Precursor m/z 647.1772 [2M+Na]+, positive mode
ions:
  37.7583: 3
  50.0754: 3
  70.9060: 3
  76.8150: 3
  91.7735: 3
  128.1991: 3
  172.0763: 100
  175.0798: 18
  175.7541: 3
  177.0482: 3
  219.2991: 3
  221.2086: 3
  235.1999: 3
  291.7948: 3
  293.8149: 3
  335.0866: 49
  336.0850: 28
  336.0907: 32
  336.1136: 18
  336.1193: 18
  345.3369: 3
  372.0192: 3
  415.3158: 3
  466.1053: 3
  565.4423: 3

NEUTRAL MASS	312.0944
FORMULA	C14H17FN2O3S
FRAGMENTS	172.0763 C6H15NNaOS+
GROUPS	sulfonamide, benzene ring, piperidine
SMILES	CC1(F)CCCN(S(=O)(=O)Cc2noc3ccccc23)C1
NAME	3-{[(3-fluoro-3-methylpiperidin-1-yl)sulfonyl]methyl}-1,2-benzoxazole
INSTRUMENT	Bruker timsTOF Pro 2
COLLISION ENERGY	40 eV
CCS	232.0
